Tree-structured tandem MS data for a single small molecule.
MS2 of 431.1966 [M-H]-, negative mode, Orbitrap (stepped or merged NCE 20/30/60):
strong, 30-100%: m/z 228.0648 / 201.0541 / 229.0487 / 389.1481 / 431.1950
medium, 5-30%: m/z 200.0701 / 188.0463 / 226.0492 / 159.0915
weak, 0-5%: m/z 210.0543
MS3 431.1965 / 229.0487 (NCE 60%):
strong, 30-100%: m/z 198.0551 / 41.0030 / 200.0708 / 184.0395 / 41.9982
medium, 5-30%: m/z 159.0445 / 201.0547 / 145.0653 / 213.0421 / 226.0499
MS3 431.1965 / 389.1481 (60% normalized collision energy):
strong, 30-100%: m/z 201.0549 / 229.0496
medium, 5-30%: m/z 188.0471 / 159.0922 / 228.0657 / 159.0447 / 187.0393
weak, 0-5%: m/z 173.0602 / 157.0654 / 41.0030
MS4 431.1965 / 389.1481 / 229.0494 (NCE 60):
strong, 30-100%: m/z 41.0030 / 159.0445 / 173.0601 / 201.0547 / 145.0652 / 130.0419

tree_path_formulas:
C26H27N2O4-, minus C3H6 gives C23H21N2O4-, minus C10H12N2 gives C13H9O4-
1. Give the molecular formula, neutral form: C26H28N2O4
2. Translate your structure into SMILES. N(CCc1c[nH]c2ccccc12)C(=O)CCc1cc2c(C)cc(=O)oc2cc1OC(C)C
